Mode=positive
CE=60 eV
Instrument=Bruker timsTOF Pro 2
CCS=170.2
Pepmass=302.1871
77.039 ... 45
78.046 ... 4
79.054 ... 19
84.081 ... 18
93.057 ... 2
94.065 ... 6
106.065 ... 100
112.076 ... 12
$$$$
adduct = [M+H]+
neutral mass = 301.1790
precursor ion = C17H24N3O2+
fragments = 106.065 C7H8N+, 79.054 C6H7+, 77.039 C6H5+
formula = C17H23N3O2
rdbe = 8
smiles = O=C(NC1CC1)C1CCN(C(=O)CNc2ccccc2)CC1
